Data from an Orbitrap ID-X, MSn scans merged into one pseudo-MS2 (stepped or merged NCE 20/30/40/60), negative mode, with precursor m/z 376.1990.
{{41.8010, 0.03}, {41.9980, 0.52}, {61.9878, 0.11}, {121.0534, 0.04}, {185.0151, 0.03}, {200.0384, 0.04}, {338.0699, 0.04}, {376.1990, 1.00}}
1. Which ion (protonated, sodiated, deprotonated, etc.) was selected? [M-H]-
2. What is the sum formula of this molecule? C18H27N5O4
3. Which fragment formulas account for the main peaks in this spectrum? 121.0534 C7H7NO-, 41.9980 CNO-
4. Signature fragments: 41.9980 = cyanate
5. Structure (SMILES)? O=C(C1CCN(C(=O)N2CCCC2)CC1)N1CCC(c2n[nH]c(=O)o2)CC1
